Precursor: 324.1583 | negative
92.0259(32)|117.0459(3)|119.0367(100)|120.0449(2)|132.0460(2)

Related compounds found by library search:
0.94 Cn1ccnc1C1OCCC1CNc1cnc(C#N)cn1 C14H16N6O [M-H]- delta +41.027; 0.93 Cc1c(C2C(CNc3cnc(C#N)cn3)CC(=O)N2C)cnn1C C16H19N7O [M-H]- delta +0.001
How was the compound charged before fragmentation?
[M-H]-
Elemental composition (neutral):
C16H19N7O
Precursor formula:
C16H18N7O-
Fragment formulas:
119.0367 C5H3N4-, 92.0259 C4H2N3-
Which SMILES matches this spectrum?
Cc1c(C2C(CNc3nccnc3C#N)CC(=O)N2C)cnn1C
MS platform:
Bruker timsTOF Pro 2
Energy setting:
60 eV
Collision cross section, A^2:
178.3
